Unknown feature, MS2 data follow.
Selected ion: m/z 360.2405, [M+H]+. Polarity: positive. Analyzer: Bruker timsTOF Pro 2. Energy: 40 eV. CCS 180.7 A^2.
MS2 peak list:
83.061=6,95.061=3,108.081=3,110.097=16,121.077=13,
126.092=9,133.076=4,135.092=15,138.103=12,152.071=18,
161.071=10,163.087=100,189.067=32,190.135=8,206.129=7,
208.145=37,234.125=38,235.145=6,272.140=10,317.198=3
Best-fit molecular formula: C19H29N5O2. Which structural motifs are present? amide, lactam, tertiary amine, imidazole. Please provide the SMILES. C1CC(C(=O)NCC2=CCN(C)CC2)C(c2nccn2C)N(CC)C1=O.
